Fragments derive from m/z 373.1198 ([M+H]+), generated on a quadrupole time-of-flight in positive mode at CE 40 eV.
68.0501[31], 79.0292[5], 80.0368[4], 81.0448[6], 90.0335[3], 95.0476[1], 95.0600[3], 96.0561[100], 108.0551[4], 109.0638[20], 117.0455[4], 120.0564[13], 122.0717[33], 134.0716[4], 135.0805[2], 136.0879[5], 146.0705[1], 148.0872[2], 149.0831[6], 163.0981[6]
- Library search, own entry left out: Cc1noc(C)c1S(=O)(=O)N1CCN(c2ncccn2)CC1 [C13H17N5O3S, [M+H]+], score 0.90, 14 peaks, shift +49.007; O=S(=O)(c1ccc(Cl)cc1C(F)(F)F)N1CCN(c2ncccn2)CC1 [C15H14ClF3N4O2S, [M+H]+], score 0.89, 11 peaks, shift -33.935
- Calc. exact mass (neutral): 372.1117
- Best-fit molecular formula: C15H16N8O2S
- Identify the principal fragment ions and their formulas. 163.0981 C8H11N4+; 149.0831 C7H9N4+; 122.0717 C6H8N3+; 120.0564 C6H6N3+; 96.0561 C4H6N3+; 81.0448 C4H5N2+; 79.0292 C4H3N2+; 68.0501 C4H6N+
- Which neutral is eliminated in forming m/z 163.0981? C7H6N4O2S
- Title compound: 2-{4-[3-(1H-1,2,3,4-tetrazol-1-yl)benzenesulfonyl]piperazin-1-yl}pyrazine
- Suggested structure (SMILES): n1cn(-c2cccc(S(=O)(=O)N3CCN(c4cnccn4)CC3)c2)nn1
